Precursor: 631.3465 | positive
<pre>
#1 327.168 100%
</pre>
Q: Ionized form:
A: [2M+Na]+
Q: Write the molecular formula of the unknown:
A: C17H24N2O3
Q: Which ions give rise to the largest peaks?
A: 327.168 C17H24N2NaO3+
Q: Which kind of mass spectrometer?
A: Bruker timsTOF Pro 2
Q: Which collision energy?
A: 20 eV
Q: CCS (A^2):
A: 252.0
